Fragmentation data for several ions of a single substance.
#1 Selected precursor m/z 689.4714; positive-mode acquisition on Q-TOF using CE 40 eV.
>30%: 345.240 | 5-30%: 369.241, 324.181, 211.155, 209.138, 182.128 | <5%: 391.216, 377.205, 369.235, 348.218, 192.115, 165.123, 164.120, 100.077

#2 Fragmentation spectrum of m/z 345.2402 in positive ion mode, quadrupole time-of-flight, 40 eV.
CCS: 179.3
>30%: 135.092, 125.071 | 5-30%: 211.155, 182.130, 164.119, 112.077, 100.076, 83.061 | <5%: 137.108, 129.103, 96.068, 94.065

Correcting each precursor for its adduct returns 344.2321 from 689.4714 as [2M+H]+; 344.2329 from 345.2402 as [M+H]+.
So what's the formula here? C18H28N6O. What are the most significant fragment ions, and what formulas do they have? from the [M+H]+ precursor, 164.119 C9H14N3+; 135.092 C8H11N2+; 125.071 C6H9N2O+; 100.076 C5H10NO+; 83.061 C4H7N2+. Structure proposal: Cc1ncc(C(C)NCC2OCCN(C)C2c2cncn2C)c(C)n1.
